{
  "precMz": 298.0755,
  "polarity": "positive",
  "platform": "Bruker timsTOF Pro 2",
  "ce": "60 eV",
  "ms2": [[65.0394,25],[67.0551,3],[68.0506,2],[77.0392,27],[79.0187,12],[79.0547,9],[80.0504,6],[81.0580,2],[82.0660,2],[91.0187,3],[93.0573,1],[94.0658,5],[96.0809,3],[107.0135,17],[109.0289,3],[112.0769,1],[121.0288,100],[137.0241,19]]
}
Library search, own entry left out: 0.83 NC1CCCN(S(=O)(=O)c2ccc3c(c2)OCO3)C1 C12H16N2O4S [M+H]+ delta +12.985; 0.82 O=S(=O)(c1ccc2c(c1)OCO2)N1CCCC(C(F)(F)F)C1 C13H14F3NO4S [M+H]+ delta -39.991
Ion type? [M+H]+
Formula: C13H15NO5S
Functional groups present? alcohol; sulfonamide; benzene ring; piperidine; pyrrolidine
2D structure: O=S(=O)(c1ccc2c(c1)OCO2)N1CC2C(CO)C2C1
